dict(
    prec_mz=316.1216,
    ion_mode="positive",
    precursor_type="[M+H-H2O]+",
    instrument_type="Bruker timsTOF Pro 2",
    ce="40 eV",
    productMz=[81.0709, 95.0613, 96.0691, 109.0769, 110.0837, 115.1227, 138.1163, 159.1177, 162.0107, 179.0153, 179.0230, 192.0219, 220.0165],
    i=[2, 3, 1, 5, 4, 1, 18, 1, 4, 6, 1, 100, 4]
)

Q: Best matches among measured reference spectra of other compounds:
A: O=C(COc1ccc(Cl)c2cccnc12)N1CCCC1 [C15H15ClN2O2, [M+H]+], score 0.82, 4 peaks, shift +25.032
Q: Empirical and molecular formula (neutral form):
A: C17H20ClN3O2
Q: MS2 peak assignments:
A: 192.0219 C10H7ClNO+; 179.0153 C9H6ClNO+; 162.0107 C9H5ClN+; 138.1163 C8H14N2+; 109.0769 C6H9N2+
Q: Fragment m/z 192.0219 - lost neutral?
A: C7H12N2
Q: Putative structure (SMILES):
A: NCC1(NC(=O)COc2ccc(Cl)c3cccnc23)CCCC1
